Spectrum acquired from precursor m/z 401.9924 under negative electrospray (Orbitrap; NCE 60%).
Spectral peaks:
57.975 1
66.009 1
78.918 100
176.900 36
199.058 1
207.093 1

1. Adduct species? [M-H]-
2. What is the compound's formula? C17H14BrN3O2S
3. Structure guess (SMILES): O=C(O)CSc1nnc(Br)n1-c1ccc(C2CC2)c2ccccc12
4. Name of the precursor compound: Lesinurad
